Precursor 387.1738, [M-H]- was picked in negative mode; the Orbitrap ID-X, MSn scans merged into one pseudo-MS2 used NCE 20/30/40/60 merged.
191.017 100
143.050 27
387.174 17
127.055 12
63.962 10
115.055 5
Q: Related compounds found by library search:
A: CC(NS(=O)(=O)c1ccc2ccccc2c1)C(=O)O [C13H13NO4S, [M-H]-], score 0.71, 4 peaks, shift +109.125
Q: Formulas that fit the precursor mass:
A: C22H29O4P (+1.9 ppm), C21H28N2O3S (-2.5 ppm), C18H30Cl2N4O (+3.6 ppm), C11H23F3N8O4 (+4.2 ppm); 49 CHNOPSFCl formulas within 5 ppm
Q: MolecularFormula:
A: C21H28N2O3S
Q: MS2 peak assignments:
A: 191.017 C10H7O2S-, 127.055 C10H7-, 63.962 O2S-
Q: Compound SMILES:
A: CCCCC1CCC(C(=O)NNS(=O)(=O)c2ccc3ccccc3c2)CC1
